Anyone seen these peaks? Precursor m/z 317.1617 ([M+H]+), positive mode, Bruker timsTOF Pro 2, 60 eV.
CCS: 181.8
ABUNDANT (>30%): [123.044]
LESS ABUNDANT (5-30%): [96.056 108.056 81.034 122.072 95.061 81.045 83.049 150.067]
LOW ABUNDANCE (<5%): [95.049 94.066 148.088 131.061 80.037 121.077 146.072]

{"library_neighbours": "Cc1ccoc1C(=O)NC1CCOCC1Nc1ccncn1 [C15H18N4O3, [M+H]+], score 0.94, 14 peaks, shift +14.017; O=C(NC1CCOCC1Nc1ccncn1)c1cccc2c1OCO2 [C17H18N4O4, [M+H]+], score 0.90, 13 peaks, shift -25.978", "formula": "C16H20N4O3", "fragments": "123.044 C7H7O2+; 122.072 C6H8N3+; 108.056 C5H6N3+; 96.056 C4H6N3+; 81.034 C5H5O+", "smiles": "Cc1cc(C(=O)NC2CCOCC2Nc2ccncn2)c(C)o1"}
